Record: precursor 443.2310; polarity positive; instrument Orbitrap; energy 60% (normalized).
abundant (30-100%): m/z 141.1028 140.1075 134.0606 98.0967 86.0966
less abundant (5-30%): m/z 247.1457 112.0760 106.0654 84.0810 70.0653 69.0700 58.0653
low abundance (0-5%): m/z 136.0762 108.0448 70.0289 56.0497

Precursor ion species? [M+H]+. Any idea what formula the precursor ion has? C23H31N4O5+. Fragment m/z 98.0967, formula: C6H12N+. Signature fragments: 84.0810 = tetrahydropyridinium (piperidine type). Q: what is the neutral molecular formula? C23H30N4O5. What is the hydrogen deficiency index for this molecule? 11. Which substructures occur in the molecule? amide; imide; urea; benzene ring; piperidine. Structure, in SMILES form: CCC1(CC)NC(=O)N(CC(=O)N2CC(C(=O)N3CCCCC3)Oc3ccccc32)C1=O.
